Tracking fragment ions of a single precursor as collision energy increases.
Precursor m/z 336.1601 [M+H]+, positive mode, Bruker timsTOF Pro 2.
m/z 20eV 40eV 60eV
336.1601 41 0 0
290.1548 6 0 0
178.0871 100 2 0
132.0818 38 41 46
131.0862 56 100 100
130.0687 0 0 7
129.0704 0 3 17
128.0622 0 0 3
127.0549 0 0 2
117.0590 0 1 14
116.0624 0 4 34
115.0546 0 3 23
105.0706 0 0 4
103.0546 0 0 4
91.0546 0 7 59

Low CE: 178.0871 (C10H12NO2+) most intense. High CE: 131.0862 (C10H11+) most intense.
Annotated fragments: 178.0871 C10H12NO2+, 132.0818 C9H10N+, 131.0862 C10H11+, 129.0704 C10H9+, 117.0590 C8H7N+, 116.0624 C9H8+, 115.0546 C9H7+, 91.0546 C7H7+. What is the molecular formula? C21H21NO3. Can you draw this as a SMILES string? O=C(O)C1CCN(C(=O)Cc2ccc3c(c2)CCC3)c2ccccc21.
